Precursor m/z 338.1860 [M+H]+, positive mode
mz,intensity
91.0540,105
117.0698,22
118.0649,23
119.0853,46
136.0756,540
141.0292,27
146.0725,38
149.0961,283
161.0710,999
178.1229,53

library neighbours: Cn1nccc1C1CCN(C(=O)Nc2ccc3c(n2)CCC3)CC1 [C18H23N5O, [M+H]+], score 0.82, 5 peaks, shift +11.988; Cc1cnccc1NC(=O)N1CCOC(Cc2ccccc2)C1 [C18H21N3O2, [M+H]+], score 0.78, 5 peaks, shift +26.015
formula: C20H23N3O2
groups: methoxy, urea, benzene ring, pyridine
smiles: COc1ccc2c(c1)CCN(C(=O)Nc1ccc3c(n1)CCC3)CC2
instrument: Orbitrap ID-X
collision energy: 60% (normalized)
